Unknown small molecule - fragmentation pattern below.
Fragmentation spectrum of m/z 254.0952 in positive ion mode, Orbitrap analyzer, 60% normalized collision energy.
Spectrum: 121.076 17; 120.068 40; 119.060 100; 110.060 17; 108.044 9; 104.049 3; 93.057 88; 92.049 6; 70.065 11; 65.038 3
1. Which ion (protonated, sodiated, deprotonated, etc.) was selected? [M+H]+
2. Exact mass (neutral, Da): 253.0885
3. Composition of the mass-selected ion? C11H16N3O2S+
4. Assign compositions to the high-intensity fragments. 120.068 C7H8N2+, 119.060 C7H7N2+, 93.057 C6H7N+
5. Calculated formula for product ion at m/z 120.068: C7H8N2+
6. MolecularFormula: C11H15N3O2S
7. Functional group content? sulfonamide, pyridine, pyrrolidine
8. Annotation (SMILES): O=S(=O)(N1CCCC1)N1CCc2cccnc21
